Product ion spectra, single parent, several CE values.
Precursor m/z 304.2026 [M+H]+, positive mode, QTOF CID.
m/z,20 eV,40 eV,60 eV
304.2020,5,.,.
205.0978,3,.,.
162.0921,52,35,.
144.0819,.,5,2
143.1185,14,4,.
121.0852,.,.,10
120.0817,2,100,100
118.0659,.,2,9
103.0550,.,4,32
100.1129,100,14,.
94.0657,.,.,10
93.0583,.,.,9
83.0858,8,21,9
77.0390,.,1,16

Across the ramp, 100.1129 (C6H14N+) is the base peak at the low end and 120.0817 (C8H10N+) at the high end.
Which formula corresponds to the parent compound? C17H25N3O2
Structure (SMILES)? C1CCCCC1NC(=O)NC(C)c1cccc(NC(C)=O)c1
